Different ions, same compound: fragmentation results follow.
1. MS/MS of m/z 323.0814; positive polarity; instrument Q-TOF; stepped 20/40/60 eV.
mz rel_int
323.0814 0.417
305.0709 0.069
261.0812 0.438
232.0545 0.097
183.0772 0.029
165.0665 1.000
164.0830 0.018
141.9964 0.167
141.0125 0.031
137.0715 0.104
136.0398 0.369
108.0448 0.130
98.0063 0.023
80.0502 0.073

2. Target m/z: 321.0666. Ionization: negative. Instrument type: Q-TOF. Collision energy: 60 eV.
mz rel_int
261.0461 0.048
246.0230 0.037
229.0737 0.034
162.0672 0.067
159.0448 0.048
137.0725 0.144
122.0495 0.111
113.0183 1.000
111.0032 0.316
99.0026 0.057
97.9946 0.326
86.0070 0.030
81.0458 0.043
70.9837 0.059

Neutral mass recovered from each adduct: 322.0741 from 323.0814 as [M+H]+, 322.0739 from 321.0666 as [M-H]-.
Molecular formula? C13H14N4O4S
Which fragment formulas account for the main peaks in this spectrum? from the [M+H]+ precursor, 261.0812 C12H13N4OS+; 165.0665 C8H9N2O2+; 141.9964 C5H4NO2S+; 136.0398 C7H6NO2+; 108.0448 C6H6NO+
What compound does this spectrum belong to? 2-{[(2,5,6-trimethyl-3-oxo-2,3-dihydropyridazin-4-yl)formamido]methyl}-1,3-thiazole-4-carboxylic acid
Predicted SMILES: Cc1nn(C)c(=O)c(C(=O)NCc2nc(C(=O)O)cs2)c1C
